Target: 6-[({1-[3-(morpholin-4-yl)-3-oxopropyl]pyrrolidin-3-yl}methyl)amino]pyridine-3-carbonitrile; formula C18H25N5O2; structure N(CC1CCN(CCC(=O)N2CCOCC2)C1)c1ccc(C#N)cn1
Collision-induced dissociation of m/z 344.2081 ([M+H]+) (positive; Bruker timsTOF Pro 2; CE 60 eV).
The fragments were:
| M/Z | Height | assignment |
| :--- | :--- | :--- |
| 172.0873 | 100 | C10H10N3+ |
| 103.0293 | 50 | C6H3N2+ |
| 96.0811 | 41 | C6H10N+ |
| 157.0638 | 38 |  |
| 130.0402 | 26 | C7H4N3+ |
| 132.0559 | 21 | C7H6N3+ |
| 144.0560 | 13 | C8H6N3+ |
| 156.0570 | 11 | C9H6N3+ |
| 155.0607 | 11 | C10H7N2+ |
| 120.0559 | 8 | C6H6N3+ |
| 170.0712 | 6 | C10H8N3+ |
| 143.0609 | 5 | C9H7N2+ |
| 81.0571 | 5 | C5H7N+ |
| 184.0882 | 5 | C11H10N3+ |
| 80.0496 | 4 | C5H6N+ |
| 145.0761 | 4 | C9H9N2+ |
| 105.0448 | 2 | C6H5N2+ |
